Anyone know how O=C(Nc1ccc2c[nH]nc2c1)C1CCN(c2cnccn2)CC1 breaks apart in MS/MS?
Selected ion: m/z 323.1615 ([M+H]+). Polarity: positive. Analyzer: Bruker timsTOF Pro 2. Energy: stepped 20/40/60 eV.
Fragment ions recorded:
strong (>30%): 108.056 [C5H6N3+] 162.103 [C9H12N3+] 190.098 [C10H12N3O+] 323.162 [C17H19N6O+]
medium (5-30%): 79.029 [C4H3N2+] 134.072 [C7H8N3+] 172.087 [C10H10N3+]
weak (<5%): 81.046 [C4H5N2+] 93.058 [C6H7N+] 107.061 [C6H7N2+] 133.064 146.072 [C8H8N3+] 160.089
Ion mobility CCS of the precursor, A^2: 180.6
